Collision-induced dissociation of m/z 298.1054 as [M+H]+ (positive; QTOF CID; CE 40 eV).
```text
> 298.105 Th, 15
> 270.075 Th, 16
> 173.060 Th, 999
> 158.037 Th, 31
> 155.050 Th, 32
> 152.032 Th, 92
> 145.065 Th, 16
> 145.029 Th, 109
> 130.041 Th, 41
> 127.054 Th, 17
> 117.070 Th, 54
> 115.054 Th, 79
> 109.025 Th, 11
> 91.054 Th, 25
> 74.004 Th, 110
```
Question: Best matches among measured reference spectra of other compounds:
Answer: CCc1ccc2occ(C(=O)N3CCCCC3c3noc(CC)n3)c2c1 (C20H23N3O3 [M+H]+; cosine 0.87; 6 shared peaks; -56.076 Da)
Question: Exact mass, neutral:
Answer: 297.0977
Question: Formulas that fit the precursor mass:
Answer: C15H14F3NO2 (+1.5 ppm), C12H24ClNOS2 (-2.2 ppm), C12H21ClFNO2S (+5.3 ppm); 40 CHNOPSFCl formulas within 10 ppm
Question: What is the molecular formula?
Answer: C15H14F3NO2
Question: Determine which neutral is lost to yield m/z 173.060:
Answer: C4H6F3N
Question: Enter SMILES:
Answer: CCc1ccc2occ(C(=O)N3CC(C(F)(F)F)C3)c2c1
